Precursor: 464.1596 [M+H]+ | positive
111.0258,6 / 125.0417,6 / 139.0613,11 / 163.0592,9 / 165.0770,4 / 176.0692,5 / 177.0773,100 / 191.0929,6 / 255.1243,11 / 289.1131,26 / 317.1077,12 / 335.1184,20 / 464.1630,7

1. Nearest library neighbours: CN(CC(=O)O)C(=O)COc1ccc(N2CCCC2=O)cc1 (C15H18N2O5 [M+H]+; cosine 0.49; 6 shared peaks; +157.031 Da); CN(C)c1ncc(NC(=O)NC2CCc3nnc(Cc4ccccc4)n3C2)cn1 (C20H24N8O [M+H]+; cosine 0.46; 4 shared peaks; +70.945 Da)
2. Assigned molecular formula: C20H25N5O6S
3. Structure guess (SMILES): Cc1cc(C(=O)NC(CCC(=O)O)C(=O)O)sc1CCC1CNc2[nH]c(N)nc(=O)c2C1
4. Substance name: Pelitrexol
5. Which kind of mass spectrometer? Orbitrap ID-X
6. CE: merged NCE 20/30/60
